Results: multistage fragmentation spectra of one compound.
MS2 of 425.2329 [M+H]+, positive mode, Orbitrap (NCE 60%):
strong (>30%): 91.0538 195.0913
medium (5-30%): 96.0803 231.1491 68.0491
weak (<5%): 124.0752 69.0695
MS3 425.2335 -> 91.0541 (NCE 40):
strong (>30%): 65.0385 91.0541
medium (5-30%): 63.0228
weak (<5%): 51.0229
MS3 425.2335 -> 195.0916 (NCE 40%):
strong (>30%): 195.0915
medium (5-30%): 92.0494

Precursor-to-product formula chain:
C27H29N4O+ -(C20H22N4O)-> C7H7+
C27H29N4O+ -(C14H18N2O)-> C13H11N2+
Formula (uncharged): C27H28N4O
What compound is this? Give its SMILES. O=C(NCc1ccccc1)C(C1CCNCC1)n1c(-c2ccccc2)nc2ccccc21
